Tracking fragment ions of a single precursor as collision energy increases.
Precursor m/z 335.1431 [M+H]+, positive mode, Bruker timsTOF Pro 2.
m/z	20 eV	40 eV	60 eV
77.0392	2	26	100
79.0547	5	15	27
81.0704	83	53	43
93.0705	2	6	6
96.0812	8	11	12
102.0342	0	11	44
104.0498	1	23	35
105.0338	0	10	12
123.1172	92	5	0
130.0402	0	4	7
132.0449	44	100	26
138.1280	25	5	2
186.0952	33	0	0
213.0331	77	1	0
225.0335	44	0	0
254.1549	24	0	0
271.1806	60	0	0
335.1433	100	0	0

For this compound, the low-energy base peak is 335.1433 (C17H23N2O3S+) and the high-energy base peak is 77.0392 (C6H5+).
{"fragments": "213.0331 C8H9N2O3S+, 186.0952 C9H16NOS+, 138.1280 C9H16N+, 132.0449 C8H6NO+, 123.1172 C9H15+, 104.0498 C7H6N+, 102.0342 C7H4N+, 96.0812 C6H10N+", "formula": "C17H22N2O3S", "smiles": "O=S(=O)(Cc1noc2ccccc12)N1CCCC1C1CCCC1", "name": "3-{[(2-cyclopentylpyrrolidin-1-yl)sulfonyl]methyl}-1,2-benzoxazole"}
